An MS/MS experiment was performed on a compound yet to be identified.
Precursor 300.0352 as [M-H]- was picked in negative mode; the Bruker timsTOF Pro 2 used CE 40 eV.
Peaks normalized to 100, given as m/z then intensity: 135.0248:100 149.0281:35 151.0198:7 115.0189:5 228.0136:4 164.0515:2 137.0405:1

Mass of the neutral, [M-H]- basis: 300.0352 + 1.0073 = 301.0425 Da
formula_candidates=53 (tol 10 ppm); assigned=C12H12FNO5S; error=+1.5 ppm; rdbe=7
With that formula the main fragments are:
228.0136 C9H7FNO3S-, loss of C3H4O2
135.0248 C8H4FO-, loss of C4H7NO4S
115.0189 C8H3O-, loss of C4H8FNO4S
Which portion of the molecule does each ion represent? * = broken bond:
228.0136 *N(C)S(=O)(=O)c1cc2cc(F)ccc2o1
135.0248 *c1cc2cc(F)ccc2o1
115.0189 *c1ccc2oc(*)cc2c1
Identified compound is 2-(N-methyl-5-fluoro-1-benzofuran-2-sulfonamido)propanoic acid; C12H12FNO5S; CC(C(=O)O)N(C)S(=O)(=O)c1cc2cc(F)ccc2o1
